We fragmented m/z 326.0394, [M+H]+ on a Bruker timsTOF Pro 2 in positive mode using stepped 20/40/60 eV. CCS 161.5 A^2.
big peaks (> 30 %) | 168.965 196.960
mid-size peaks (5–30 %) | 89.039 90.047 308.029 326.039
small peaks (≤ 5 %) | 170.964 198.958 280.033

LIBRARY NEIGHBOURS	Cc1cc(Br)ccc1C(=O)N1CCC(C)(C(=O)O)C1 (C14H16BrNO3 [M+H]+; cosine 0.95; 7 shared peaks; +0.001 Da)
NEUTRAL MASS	325.0314
FORMULA	C14H16BrNO3
PRECURSOR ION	C14H17BrNO3+
FRAGMENTS	308.029 C14H15BrNO2+; 196.960 C8H6BrO+; 168.965 C7H6Br+; 90.047 C7H6+; 89.039 C7H5+
SMILES	Cc1c(Br)cccc1C(=O)N1CCCC(C(=O)O)C1
